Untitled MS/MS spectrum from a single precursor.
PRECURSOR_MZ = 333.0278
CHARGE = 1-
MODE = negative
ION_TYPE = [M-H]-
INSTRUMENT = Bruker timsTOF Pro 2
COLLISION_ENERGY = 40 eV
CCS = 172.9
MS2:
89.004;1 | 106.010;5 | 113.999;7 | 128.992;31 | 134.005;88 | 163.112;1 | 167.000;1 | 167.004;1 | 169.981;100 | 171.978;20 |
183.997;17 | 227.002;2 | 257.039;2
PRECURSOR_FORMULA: C13H12ClF2N2O2S-
Which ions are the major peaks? 169.981 C7H2ClFNO-; 134.005 C7HFNO-; 128.992 C6H3ClF-
Single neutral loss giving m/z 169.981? C6H10FNOS
Molecular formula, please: C13H13ClF2N2O2S
Identify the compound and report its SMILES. CN(C(=O)C(=O)Nc1c(F)cc(Cl)cc1F)C1CCSC1
Best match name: N'-(4-chloro-2,6-difluorophenyl)-N-methyl-N-(thiolan-3-yl)ethanediamide
